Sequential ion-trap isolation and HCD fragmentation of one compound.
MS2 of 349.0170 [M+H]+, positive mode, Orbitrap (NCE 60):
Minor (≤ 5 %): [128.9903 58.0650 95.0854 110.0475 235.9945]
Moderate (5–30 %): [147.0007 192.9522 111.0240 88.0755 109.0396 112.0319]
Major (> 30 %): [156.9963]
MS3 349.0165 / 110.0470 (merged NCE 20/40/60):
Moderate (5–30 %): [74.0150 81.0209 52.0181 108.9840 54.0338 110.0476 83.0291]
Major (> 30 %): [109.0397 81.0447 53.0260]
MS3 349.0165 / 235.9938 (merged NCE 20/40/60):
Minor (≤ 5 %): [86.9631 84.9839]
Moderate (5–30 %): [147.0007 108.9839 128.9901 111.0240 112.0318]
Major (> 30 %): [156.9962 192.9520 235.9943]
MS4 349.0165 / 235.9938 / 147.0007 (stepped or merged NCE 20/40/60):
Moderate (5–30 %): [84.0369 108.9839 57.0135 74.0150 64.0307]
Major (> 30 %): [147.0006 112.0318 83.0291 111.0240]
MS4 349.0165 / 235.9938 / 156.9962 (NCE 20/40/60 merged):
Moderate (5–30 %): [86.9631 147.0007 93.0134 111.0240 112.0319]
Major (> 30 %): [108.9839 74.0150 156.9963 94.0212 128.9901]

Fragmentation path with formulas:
C11H11ClFN4O4S+, minus C3H3N3O2 gives C8H8ClFNO2S+
Q: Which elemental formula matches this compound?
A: C11H10ClFN4O4S
Q: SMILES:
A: O=C(O)c1cn(CCNS(=O)(=O)c2ccc(F)c(Cl)c2)nn1
